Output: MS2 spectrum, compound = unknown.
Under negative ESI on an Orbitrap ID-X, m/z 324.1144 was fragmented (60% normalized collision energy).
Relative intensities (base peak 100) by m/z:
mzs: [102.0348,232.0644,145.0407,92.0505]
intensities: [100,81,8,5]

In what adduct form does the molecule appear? [M-H]-. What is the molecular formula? C21H15N3O. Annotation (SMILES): N#Cc1ccc(C=Nc2ccccc2C(=O)Nc2ccccc2)cc1.
